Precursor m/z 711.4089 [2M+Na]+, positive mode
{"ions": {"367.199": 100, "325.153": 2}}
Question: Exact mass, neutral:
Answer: 344.2100
Question: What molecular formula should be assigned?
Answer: C20H28N2O3
Question: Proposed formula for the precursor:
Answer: C40H56N4NaO6+
Question: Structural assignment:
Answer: CC(C)Oc1cccc(CC(=O)N2CCCN(C(=O)C3CC3)CC2)c1
Question: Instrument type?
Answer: Bruker timsTOF Pro 2
Question: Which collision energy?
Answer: 60 eV
Question: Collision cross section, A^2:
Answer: 260.1
